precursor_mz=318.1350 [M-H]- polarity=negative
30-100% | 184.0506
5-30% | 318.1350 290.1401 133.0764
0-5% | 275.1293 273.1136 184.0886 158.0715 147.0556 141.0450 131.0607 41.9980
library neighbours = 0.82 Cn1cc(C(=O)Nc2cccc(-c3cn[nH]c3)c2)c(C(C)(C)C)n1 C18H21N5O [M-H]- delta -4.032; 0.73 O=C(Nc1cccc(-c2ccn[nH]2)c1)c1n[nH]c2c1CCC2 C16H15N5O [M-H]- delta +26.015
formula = C18H17N5O
rdbe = 13
smiles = O=C(Nc1cccc(-c2ccn[nH]2)c1)c1ncnc2c1CCCC2
instrument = Orbitrap ID-X
collision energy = NCE 45%
